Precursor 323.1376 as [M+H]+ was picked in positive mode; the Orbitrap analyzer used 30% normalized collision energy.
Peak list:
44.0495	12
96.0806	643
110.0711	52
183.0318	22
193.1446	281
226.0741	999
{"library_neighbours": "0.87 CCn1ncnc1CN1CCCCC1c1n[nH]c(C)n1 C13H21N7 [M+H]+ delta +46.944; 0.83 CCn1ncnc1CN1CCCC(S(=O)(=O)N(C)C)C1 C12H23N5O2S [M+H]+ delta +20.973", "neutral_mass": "322.1309", "formula": "C14H19ClN6O", "fragments": "226.0741 C10H13ClN3O+, 193.1446 C10H17N4+, 110.0711 C5H8N3+, 96.0806 C6H10N+", "groups": "tertiary amine, piperidine, pyrimidine, aryl chloride", "smiles": "Cc1nnc(CN2CCC(Oc3ncc(Cl)cn3)CC2)n1C"}
